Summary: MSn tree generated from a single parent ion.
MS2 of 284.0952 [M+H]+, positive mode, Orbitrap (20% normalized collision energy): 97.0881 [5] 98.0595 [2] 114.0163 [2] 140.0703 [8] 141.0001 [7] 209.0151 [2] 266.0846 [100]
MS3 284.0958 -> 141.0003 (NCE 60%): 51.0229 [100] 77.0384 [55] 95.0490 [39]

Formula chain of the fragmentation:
C13H18NO4S+ -(C7H13NO2)-> C6H5O2S+
formula	C13H17NO4S
smiles	O=C(O)CC1CCCN(S(=O)(=O)c2ccccc2)C1
